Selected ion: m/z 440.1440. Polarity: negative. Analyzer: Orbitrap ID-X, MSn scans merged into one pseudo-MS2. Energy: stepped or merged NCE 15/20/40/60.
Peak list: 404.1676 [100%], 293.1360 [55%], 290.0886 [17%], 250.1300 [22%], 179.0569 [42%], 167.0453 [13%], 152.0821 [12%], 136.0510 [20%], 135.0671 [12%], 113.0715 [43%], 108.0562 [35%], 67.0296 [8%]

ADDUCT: [M+Cl]-
CANDIDATE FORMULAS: C14H27ClF3N5O3 (-2.1 ppm), C17H23N7O5 (-3.6 ppm), C17H28F5NO2S (-3.7 ppm), C19H25FN5O2P (+4.0 ppm), C15H30F2NO7P (+4.5 ppm); 57 CHNOPSFCl formulas within 5 ppm
FORMULA: C17H23N7O5
CLASS: Carboxylic acids and derivatives / Amino acids, peptides, and analogues
SMILES: CN1C(=O)CC(C(=O)NC(Cc2cnc[nH]2)C(=O)N2CCCC2C(N)=O)NC1=O
NAME: Taltirelin
